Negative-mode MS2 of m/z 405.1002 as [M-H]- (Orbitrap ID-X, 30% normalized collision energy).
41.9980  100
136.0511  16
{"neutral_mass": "406.1075", "formula": "C19H17F3N4OS", "fragments": "136.0511 C6H6N3O-; 41.9980 CNO-", "smiles": "c1(C(N)=O)cnccc1N1CCC(c2nc3cc(C(F)(F)F)ccc3s2)CC1"}
